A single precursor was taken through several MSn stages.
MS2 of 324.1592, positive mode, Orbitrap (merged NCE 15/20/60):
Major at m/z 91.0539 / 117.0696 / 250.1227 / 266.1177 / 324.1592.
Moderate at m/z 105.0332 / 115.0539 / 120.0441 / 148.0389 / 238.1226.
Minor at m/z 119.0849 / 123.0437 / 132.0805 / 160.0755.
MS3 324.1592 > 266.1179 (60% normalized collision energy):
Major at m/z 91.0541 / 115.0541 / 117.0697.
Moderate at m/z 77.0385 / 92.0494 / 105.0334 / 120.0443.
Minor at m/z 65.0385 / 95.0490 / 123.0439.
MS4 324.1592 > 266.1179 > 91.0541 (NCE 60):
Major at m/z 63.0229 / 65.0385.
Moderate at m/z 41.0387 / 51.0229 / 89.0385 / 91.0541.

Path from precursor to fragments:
C20H22NO3+ -(C3H6O)-> C17H16NO2+ -(C10H9NO2)-> C7H7+
Adduct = [M+H]+
Formula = C20H21NO3
Name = N-[3-(1,3-dioxan-2-yl)phenyl]-1-phenylcyclopropanecarboxamide
Smiles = C1CCOC(c2cccc(NC(=O)C3(c4ccccc4)CC3)c2)O1
